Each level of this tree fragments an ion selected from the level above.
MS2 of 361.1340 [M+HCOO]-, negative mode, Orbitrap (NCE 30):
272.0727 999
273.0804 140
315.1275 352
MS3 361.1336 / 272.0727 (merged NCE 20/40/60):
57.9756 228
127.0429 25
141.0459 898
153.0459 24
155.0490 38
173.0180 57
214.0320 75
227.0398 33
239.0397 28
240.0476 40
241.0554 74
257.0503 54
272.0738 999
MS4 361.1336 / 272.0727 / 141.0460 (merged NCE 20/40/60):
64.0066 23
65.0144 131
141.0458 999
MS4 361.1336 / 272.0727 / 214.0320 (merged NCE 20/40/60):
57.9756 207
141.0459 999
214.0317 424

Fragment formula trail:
C17H21N4O3S-, minus C4H9O2 gives C13H12N4OS-, minus C3H6O gives C10H6N4S-
Formula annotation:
C16H20N4OS
Enter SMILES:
COCCn1c(SC(C)C)nnc1-c1c[nH]c2ccccc12
